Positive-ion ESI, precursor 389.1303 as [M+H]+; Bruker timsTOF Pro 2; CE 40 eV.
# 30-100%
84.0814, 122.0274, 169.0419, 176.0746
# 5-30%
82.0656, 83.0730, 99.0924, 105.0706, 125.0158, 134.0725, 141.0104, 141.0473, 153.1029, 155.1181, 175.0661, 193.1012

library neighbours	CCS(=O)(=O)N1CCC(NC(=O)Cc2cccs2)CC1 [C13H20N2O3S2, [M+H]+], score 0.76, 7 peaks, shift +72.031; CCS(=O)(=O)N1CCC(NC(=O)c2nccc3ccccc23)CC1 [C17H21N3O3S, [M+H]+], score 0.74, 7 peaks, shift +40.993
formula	C17H25ClN2O4S
fragments	176.0746 C7H14NO2S+, 169.0419 C9H10ClO+, 155.1181 C8H15N2O+, 141.0473 C8H10Cl+, 125.0158 C7H6Cl+, 122.0274 C3H8NO2S+, 84.0814 C5H10N+, 82.0656 C5H8N+
diagnostic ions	125.0158 = chlorobenzyl, 84.0814 = tetrahydropyridinium (piperidine type)
groups	amide; sulfonamide; benzene ring; piperidine; aryl chloride
smiles	CC(Oc1ccc(Cl)cc1C)C(=O)NC1CCN(S(=O)(=O)CC)CC1
